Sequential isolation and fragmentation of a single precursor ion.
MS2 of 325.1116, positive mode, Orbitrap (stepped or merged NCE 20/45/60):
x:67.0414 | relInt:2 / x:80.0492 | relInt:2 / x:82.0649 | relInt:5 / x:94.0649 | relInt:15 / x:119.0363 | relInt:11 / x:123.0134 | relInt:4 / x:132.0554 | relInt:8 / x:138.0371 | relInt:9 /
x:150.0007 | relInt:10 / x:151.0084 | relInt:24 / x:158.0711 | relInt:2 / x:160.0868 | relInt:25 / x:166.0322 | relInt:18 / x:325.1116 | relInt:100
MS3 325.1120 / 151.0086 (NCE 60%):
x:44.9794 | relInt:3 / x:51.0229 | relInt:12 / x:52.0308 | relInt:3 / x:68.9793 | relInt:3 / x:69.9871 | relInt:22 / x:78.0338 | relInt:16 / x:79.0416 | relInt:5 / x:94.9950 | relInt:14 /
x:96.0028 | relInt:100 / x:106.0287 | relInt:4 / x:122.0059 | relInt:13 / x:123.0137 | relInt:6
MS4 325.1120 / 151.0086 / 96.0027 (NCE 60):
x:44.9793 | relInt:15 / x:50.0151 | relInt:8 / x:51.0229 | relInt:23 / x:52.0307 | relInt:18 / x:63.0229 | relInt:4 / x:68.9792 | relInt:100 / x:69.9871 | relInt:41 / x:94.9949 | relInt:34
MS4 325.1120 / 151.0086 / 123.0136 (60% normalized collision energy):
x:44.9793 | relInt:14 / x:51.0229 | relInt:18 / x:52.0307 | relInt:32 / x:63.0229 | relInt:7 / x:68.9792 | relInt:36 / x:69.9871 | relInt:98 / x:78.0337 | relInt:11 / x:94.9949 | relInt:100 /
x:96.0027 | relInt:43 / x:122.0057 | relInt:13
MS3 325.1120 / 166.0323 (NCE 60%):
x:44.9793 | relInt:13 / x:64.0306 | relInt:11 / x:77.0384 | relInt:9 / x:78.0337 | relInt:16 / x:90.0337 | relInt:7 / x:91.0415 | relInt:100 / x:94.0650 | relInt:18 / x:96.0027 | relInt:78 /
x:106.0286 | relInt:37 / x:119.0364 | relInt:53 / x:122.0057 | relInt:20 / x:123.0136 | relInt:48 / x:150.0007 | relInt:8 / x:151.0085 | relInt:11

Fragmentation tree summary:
C17H17N4OS+, minus C10H12N3 gives C7H5NOS+, minus C2HNO gives C5H4S+
C17H17N4OS+, minus C10H12N3 gives C7H5NOS+, minus CO gives C6H5NS+
C17H17N4OS+, minus C9H9N3 gives C8H8NOS+
ADDUCT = [M+H]+
FORMULA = C17H16N4OS
SMILES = CSc1ccccc1NC(=O)c1ccc2nc(C3CC3)cn2n1
